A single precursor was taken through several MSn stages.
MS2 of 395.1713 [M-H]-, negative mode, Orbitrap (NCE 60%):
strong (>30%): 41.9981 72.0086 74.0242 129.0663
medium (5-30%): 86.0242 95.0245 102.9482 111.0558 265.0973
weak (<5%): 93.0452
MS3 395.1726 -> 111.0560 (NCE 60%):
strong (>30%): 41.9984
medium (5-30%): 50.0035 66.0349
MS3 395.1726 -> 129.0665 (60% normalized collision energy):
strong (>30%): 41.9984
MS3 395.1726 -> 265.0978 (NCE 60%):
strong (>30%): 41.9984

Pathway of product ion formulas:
C21H23N4O4- -(C16H16N2O3)-> C5H7N2O-
C21H23N4O4- -(C16H14N2O2)-> C5H9N2O2-
C21H23N4O4- -(C5H10N2O2)-> C16H13N2O2-
Question: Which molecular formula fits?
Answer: C21H24N4O4
Question: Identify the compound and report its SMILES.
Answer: Cc1ccc(C(=O)Nc2cccc(CNC(=O)N3CCOC(C(N)=O)C3)c2)cc1
